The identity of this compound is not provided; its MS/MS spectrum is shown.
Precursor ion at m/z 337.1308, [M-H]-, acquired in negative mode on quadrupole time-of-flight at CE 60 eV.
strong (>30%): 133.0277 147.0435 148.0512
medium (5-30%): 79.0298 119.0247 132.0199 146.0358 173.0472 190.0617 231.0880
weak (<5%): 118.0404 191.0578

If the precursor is [M-H]-, then M = 337.1308 + 1.0073 = 338.1381 Da.
Elemental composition C18H18N4O3 (+0.6 ppm, RDBE 12), picked from 56 formulas within 10 ppm.
Key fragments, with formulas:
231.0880 C11H11N4O2-, loss of C7H6O
190.0617 C9H8N3O2-, loss of C9H9NO
148.0512 C7H6N3O-, loss of C11H11NO2
147.0435 C9H7O2-, loss of C9H10N4O
146.0358 C7H4N3O-, loss of C11H13NO2
133.0277 C8H5O2-, loss of C10H12N4O
119.0247 C6H3N2O-, loss of C12H14N2O2
Candidate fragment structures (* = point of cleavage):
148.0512 *c1cnc2c(cnn2C)c1O
146.0358 *c1cnc2c(cnn2C)c1O
Verdict: CC1COc2ccccc2CN1C(=O)c1cnc2c(cnn2C)c1O (formula C18H18N4O3).
